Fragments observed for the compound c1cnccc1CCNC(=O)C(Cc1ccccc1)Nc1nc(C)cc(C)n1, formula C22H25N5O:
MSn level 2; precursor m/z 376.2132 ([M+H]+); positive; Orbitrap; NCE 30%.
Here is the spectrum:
m/e	I(rel)	assignment
106.065	21	C7H8N+
226.134	100	C14H16N3+
254.129	14	C15H16N3O+
271.156	2	C15H19N4O+
